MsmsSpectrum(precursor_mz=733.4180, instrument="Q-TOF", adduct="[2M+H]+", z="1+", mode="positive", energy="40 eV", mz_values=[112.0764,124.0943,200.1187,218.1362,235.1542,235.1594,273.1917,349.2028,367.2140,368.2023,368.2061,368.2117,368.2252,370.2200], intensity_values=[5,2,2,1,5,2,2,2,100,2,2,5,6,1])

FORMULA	C21H26N4O2
PRECURSOR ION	C42H53N8O4+
SMILES	O=C(CCc1ccccc1)N1CCC(C(=O)N2CCc3[nH]ncc3C2)CC1
